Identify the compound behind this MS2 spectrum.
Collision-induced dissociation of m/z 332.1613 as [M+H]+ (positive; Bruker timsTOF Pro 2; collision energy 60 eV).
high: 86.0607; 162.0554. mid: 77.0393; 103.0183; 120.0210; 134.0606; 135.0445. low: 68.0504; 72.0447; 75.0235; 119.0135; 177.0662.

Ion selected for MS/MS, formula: C17H22N3O4+. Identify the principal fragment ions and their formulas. 135.0445 C8H7O2+, 103.0183 C7H3O+, 86.0607 C4H8NO+. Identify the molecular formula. C17H21N3O4. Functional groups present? ester, methoxy, tertiary amine, benzene ring, morpholine. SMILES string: C1COC(c2nc(-c3ccc(C(=O)OC)cc3)no2)CN1C(C)C.
